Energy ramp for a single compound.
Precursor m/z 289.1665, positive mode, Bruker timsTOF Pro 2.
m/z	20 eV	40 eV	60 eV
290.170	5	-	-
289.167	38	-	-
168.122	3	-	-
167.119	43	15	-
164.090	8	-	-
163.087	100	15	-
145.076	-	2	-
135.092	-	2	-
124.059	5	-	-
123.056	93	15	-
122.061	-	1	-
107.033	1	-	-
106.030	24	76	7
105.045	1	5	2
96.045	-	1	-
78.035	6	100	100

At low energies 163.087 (C9H11N2O+) dominates the spectrum; 78.035 (C5H4N+) does so at high energies.
- Which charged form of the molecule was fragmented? [M+H]+
- Fragmentation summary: 167.119 C9H15N2O+; 163.087 C9H11N2O+; 123.056 C6H7N2O+; 106.030 C6H4NO+; 78.035 C5H4N+
- What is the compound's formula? C15H20N4O2
- What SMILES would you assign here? c1(C(=O)NC(C)(C)c2noc(C(C)(C)C)n2)ccccn1
